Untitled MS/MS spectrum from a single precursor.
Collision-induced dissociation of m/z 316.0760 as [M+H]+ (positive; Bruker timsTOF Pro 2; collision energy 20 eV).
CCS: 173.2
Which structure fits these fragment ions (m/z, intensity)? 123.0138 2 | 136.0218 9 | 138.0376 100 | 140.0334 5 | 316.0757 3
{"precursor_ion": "C15H14N3O3S+", "fragments": "138.0376 C7H8NS+, 136.0218 C7H6NS+", "formula": "C15H13N3O3S", "rdbe": "11", "smiles": "O=C(NC(c1nccs1)C1CC1)c1cc(-c2ccco2)on1"}
